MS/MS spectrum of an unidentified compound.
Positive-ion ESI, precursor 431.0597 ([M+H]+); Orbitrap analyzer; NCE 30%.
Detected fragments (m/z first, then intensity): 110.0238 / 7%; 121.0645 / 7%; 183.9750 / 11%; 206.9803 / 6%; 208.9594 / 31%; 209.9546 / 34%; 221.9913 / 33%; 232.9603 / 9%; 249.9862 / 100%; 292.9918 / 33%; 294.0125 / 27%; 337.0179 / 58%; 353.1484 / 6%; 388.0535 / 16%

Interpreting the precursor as [M+H]+ gives M = 431.0597 - 1.0073, i.e. 430.0524 Da.
The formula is C20H19BrN2O4 (-0.9 ppm, RDBE 12).
Going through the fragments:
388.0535 C19H19BrNO3+, loss of isocyanic acid (CHNO)
337.0179 C14H14BrN2O3+, loss of C6H6O
294.0125 C13H13BrNO2+, loss of C7H7NO2
292.9918 C12H10BrN2O2+, loss of C8H10O2
249.9862 C11H9BrNO+, loss of C9H11NO3
221.9913 C10H9BrN+, loss of C10H11NO4
209.9546 C8H5BrNO+, loss of C12H15NO3
Each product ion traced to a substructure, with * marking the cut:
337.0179 *CCOC(=O)C1=C(C)NC(=O)NC1c1ccc(Br)cc1
292.9918 *C(=O)C1=C(C)NC(=O)NC1c1ccc(Br)cc1
209.9546 *C(=O)NC(*)c1ccc(Br)cc1
Formula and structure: C20H19BrN2O4; CC1=C(C(=O)OCCOc2ccccc2)C(c2ccc(Br)cc2)NC(=O)N1
